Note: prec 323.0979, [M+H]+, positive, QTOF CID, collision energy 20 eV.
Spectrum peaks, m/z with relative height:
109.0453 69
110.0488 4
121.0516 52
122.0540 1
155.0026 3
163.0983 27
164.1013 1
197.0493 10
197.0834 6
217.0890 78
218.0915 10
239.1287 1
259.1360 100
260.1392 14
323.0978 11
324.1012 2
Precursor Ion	C14H16FN4O2S+
Diagnostic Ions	109.0453 = fluorobenzyl
Formula	C14H15FN4O2S
Groups	aniline nitrogen, nitrile, sulfonamide, benzene ring, pyrazole, aryl fluoride
Smiles	CC(C)n1cc(C#N)c(NS(=O)(=O)Cc2ccccc2F)n1
